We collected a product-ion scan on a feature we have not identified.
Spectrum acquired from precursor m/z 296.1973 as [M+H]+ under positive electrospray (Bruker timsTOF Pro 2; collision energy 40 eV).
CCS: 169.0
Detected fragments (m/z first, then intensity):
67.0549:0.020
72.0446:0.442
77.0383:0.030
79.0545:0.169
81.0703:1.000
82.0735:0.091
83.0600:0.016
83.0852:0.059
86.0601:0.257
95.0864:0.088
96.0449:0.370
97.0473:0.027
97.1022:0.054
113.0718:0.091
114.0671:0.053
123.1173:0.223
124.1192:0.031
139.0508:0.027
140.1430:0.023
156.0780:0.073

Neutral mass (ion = [M+H]+): 296.1973 - 1.0073 = 295.1900 Da.
Tolerance 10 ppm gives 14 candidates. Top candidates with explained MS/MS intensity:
C8H25N9OS -0.9 ppm, 68%
C15H25N3O3 +1.5 ppm, 95%
C9H26N7O2P +5.0 ppm, 74%
C13H22FN7 -6.9 ppm, 88%
C13H24F3N3O +9.7 ppm, 77%
Only C15H25N3O3 explains m/z 113.0718, assigning it to C5H9N2O+; C13H22FN7 does not.
Selected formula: C15H25N3O3 (error +1.5 ppm, RDBE 5).
Going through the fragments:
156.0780 C6H10N3O2+, loss of C9H16O
123.1173 C9H15+, loss of C6H11N3O3
113.0718 C5H9N2O+, loss of C10H17NO2
96.0449 C5H6NO+, loss of C10H20N2O2
95.0864 C7H11+, loss of C8H15N3O3
86.0601 C4H8NO+, loss of C11H18N2O2
81.0703 C6H9+, loss of C9H17N3O3
79.0545 C6H7+, loss of C9H19N3O3
72.0446 C3H6NO+, loss of C12H20N2O2
Bond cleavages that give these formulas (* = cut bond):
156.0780 *NC(=O)Nc1c(C)noc1C
123.1173 *CC(*)(C)C1CCCCC1
113.0718 *Nc1c(C)noc1C
96.0449 *c1c(C)noc1C
The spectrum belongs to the C15H25N3O3 compound Cc1noc(C)c1NC(=O)NC(C)(CO)C1CCCCC1.
